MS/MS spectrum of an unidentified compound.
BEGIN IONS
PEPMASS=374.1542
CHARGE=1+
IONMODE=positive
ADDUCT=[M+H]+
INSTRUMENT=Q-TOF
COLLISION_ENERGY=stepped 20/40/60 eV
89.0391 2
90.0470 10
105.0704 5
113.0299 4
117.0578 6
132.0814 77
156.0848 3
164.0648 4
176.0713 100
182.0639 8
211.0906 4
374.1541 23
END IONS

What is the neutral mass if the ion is [M+H]+? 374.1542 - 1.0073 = 373.1469 Da.
Taking C19H23N3O3S from the 84 candidates at 10 ppm (+2.4 ppm error, RDBE 10).
Observed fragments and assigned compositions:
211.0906 C10H15N2OS+, loss of C9H9NO2
182.0639 C9H12NOS+, loss of C10H12N2O2
176.0713 C10H10NO2+, loss of C9H14N2OS
132.0814 C9H10N+, loss of C10H14N2O3S
117.0578 C8H7N+, loss of C11H17N2O3S
113.0299 C5H7NS+, loss of C14H17N2O3
90.0470 C7H6+, loss of C12H18N3O3S
These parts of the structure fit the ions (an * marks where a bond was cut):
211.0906 *CNC(=O)c1sc(C)nc1CC(C)C
182.0639 *C(=O)c1sc(C)nc1CC(C)C
176.0713 *Cc1ccc(N2CCOC2=O)cc1
113.0299 *Cc1nc(C)sc1*
So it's Cc1nc(CC(C)C)c(C(=O)NCc2ccc(N3CCOC3=O)cc2)s1, which fits C19H23N3O3S.
